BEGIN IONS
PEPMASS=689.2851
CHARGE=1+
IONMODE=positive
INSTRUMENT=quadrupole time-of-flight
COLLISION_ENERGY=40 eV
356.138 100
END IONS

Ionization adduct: [2M+Na]+
Suggest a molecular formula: C20H19N3O2
Major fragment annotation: 356.138 C20H19N3NaO2+
Rings/DBs: 13
